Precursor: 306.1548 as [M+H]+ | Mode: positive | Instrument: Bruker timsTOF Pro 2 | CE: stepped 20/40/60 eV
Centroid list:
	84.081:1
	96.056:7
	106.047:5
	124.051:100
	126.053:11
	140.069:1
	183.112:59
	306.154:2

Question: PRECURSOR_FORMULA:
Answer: C12H19F3N5O+
Question: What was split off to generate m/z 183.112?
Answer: C5H5N3O
Question: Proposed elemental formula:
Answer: C12H18F3N5O
Question: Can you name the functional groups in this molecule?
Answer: tertiary amine; urea; piperazine; pyrazole; trifluoromethyl
Question: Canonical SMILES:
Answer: CC1CN(C(=O)Nc2ccn(C)n2)CCN1CC(F)(F)F
Question: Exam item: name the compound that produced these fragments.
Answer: 3-methyl-N-(1-methyl-1H-pyrazol-3-yl)-4-(2,2,2-trifluoroethyl)piperazine-1-carboxamide
